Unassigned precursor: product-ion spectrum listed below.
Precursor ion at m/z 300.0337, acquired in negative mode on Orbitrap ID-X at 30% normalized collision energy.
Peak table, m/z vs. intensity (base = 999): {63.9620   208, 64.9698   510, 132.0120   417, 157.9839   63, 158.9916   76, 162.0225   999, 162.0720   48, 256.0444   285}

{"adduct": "[M-H]-", "formula": "C12H12FNO5S", "smiles": "O=C(O)c1cc(F)cc(S(=O)(=O)N2CCOC3CC32)c1"}
